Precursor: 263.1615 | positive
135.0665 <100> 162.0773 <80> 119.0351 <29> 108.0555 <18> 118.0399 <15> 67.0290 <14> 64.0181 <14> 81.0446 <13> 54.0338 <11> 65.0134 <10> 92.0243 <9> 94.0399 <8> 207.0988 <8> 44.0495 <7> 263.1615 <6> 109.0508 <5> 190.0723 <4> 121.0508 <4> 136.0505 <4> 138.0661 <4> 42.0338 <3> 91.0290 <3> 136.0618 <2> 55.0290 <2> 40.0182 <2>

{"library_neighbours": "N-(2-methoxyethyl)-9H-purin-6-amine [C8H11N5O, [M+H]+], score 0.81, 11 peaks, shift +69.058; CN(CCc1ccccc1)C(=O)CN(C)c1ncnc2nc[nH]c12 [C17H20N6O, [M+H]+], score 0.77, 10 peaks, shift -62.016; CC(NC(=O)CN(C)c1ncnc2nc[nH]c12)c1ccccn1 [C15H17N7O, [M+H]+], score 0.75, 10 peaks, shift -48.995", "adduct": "[M+H]+", "neutral_mass": "262.1542", "formula": "C12H18N6O", "fragments": "207.0988 C8H11N6O+, 162.0773 C7H8N5+, 119.0351 C5H3N4+, 67.0290 C3H3N2+, 65.0134 C3HN2+, 64.0181 C4H2N+, 54.0338 C3H4N+, 44.0495 C2H6N+", "groups": "amide; imidazole; pyrimidine", "smiles": "CC(Nc1ncnc2nc[nH]c12)C(=O)NC(C)(C)C", "instrument": "Orbitrap ID-X, MSn scans merged into one pseudo-MS2", "collision_energy": "stepped or merged NCE 20/30/40/60"}
